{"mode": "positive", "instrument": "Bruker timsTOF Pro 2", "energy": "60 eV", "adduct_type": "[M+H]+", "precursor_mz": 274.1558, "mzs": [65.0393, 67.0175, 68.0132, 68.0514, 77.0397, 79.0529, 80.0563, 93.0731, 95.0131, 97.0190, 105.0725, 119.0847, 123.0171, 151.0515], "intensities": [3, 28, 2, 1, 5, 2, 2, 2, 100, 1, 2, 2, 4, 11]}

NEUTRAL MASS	273.1477
PRECURSOR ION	C15H20N3O2+
FRAGMENTS	151.0515 C7H7N2O2+, 123.0171 C5H3N2O2+, 77.0397 C6H5+
FORMULA	C15H19N3O2
RDBE	8
GROUPS	amide; pyrrolidine
SMILES	C(=O)(c1ccc(=O)n(CC)n1)N1CC2CC=CCC2C1
